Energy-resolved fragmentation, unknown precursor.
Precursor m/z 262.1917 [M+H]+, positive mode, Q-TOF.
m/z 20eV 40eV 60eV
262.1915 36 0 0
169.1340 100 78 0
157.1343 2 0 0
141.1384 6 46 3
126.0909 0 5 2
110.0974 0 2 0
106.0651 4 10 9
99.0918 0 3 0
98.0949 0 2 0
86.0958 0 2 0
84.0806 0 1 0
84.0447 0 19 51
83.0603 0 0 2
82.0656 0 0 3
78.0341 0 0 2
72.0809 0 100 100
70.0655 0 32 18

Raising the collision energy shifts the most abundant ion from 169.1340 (C9H17N2O+) to 72.0809 (C4H10N+).
1. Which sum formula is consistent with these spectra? C15H23N3O
2. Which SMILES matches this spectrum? CC(C)N1CCC(N(C)CCc2ccccn2)C1=O
